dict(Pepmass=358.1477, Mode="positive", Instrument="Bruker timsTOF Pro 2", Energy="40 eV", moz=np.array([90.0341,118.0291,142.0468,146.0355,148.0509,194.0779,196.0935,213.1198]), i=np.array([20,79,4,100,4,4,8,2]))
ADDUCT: [M+H]+
FORMULA: C18H17F2N5O
SMILES: O=C(NCC1CCN(c2ccc(F)c(F)c2)C1)c1ccc2[nH]nnc2c1
NAME: N-{[1-(3,4-difluorophenyl)pyrrolidin-3-yl]methyl}-1H-1,2,3-benzotriazole-5-carboxamide
